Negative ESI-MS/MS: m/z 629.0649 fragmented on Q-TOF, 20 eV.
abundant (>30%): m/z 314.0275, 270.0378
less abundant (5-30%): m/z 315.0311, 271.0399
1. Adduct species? [2M-H]-
2. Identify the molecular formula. C11H13N3O4S2
3. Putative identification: 5-methyl-4-[methyl(1-methyl-1H-pyrazol-4-yl)sulfamoyl]thiophene-2-carboxylic acid
4. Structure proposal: Cc1sc(C(=O)O)cc1S(=O)(=O)N(C)c1cnn(C)c1
